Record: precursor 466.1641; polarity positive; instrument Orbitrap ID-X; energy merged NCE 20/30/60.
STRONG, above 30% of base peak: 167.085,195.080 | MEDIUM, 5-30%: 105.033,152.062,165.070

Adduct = [M+H]+
Neutral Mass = 465.1576
Formula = C29H23NO5
Fragments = 195.080 C14H11O+, 167.085 C13H11+, 165.070 C13H9+, 105.033 C7H5O+
Diagnostic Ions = 105.033 = benzoyl
Rdbe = 19
Groups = ester, imide, ketone, benzene ring
Smiles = O=C(OC(C(=O)c1ccccc1)c1ccccc1)c1cccc(N2C(=O)C3CC=CCC3C2=O)c1
